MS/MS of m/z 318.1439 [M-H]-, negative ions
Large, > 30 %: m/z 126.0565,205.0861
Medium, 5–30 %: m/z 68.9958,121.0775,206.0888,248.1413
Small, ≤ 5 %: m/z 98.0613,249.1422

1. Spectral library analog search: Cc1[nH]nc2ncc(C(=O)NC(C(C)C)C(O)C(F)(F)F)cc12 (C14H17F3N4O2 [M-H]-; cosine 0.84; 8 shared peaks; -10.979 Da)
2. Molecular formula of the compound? C14H20F3N3O2
3. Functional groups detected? amide, alcohol, pyrazole, trifluoromethyl
4. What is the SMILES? CC(C)C(NC(=O)c1cc(C2CC2)n(C)n1)C(O)C(F)(F)F
5. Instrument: Bruker timsTOF Pro 2
6. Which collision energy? 40 eV
7. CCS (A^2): 172.7
